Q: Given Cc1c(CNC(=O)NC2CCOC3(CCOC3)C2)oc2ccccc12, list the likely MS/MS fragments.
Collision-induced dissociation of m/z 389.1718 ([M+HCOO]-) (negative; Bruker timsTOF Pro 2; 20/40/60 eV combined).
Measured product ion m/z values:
<mz>133.0657 160.0770 186.0558 343.1669 389.1734</mz>
<ab>67.6 89.3 4.6 100.0 22.3</ab>
<assignment>"C9H9O-" "C10H10NO-" "C11H8NO2-" "C19H23N2O4-" ""</assignment>
CCS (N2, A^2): 198.9
